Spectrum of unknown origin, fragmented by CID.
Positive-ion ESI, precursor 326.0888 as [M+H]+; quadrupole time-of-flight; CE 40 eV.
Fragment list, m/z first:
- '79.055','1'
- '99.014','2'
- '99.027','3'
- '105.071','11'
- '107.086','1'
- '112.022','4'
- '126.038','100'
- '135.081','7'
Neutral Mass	325.0806
Precursor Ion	C15H20NO3S2+
Fragments	135.081 C9H11O+, 126.038 C6H8NS+, 112.022 C5H6NS+, 105.071 C8H9+
Formula	C15H19NO3S2
Rdbe	7
Groups	methoxy; benzene ring; thiazole
Name	5-{2-[(2-methoxy-5-methylphenyl)methanesulfonyl]ethyl}-4-methyl-1,3-thiazole
Smiles	COc1ccc(C)cc1CS(=O)(=O)CCc1scnc1C
